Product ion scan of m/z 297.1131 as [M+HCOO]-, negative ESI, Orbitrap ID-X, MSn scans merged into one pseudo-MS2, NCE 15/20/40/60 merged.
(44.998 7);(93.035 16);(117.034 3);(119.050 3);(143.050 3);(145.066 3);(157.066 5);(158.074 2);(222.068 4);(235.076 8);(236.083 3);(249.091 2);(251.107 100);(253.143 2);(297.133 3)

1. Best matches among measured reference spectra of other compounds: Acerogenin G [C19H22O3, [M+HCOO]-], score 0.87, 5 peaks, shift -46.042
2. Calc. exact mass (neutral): 252.1150
3. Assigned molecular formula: C17H16O2
4. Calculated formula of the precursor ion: C18H17O4-
5. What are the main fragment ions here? 251.107 C17H15O2-; 157.066 C11H9O-; 93.035 C6H5O-
6. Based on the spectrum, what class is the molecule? Lignans, neolignans and related compounds
7. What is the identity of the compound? (-)-nyasol
8. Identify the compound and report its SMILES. C=CC(C=Cc1ccc(O)cc1)c1ccc(O)cc1
9. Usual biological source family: Asparagaceae
